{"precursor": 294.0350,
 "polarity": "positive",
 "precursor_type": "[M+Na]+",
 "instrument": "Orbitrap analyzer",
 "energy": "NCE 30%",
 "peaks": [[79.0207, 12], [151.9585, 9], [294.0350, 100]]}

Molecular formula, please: C12H8F3NO3
